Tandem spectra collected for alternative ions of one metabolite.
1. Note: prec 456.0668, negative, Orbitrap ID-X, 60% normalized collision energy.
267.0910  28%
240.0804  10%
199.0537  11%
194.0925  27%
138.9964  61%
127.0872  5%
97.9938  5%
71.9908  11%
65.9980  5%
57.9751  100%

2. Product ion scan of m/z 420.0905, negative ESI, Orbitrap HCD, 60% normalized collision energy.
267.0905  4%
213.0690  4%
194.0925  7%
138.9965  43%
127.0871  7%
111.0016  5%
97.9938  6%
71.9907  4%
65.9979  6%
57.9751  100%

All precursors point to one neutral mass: 421.0974 from 456.0668 as [M+Cl]-; 421.0978 from 420.0905 as [M-H]-.
- Best-fit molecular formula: C18H20ClN5O3S
- What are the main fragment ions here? from the [M-H]- precursor, 138.9965 C5H3N2OS-, 127.0871 C6H11N2O-, 111.0016 C4H3N2S-, 97.9938 C3H2N2S-
- Enter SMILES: NC(=O)C1CCN(C(=O)Cc2csc(NC(=O)Nc3ccc(Cl)cc3)n2)CC1
- Name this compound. 1-[2-(2-{[(4-CHLOROPHENYL)CARBAMOYL]AMINO}-1,3-THIAZOL-4-YL)ACETYL]PIPERIDINE-4-CARBOXAMIDE
